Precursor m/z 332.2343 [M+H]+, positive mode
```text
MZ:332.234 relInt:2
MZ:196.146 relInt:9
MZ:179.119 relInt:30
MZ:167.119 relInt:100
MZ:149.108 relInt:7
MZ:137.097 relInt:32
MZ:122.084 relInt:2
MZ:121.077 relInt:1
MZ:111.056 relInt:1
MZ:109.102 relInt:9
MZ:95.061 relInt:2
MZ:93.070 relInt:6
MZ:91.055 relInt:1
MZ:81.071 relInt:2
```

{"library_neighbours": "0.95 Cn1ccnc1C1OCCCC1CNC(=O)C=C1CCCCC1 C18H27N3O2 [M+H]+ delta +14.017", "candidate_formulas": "C12H29N9S (+1.1 ppm), C17H34NO3P (-1.8 ppm), C19H29N3O2 (+3.2 ppm), C14H30ClN7 (+5.7 ppm), C16H33N3O2S (-7.0 ppm); 13 CHNOPSFCl formulas within 10 ppm", "formula": "C19H29N3O2", "smiles": "CC1CCC(=CC(=O)NCC2CCCOC2c2nccn2C)CC1", "name": "N-{[(2R,3S)-2-(1-methyl-1H-imidazol-2-yl)oxan-3-yl]methyl}-2-(4-methylcyclohexylidene)acetamide", "instrument": "Bruker timsTOF Pro 2", "collision_energy": "40 eV", "ccs": "186.8"}
